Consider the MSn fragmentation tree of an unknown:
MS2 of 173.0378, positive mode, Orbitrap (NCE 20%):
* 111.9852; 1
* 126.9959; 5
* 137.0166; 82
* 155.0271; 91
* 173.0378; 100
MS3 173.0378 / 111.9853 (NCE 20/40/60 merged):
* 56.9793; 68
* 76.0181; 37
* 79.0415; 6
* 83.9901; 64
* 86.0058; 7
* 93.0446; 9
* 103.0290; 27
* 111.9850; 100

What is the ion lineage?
C6H9N2O2S+, minus C2H7NO gives C4H2NOS+
{"adduct": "[M+H]+", "formula": "C6H8N2O2S", "smiles": "CCNc1scnc1C(=O)O", "name": "5-(ethylamino)-1,3-thiazole-4-carboxylic acid"}
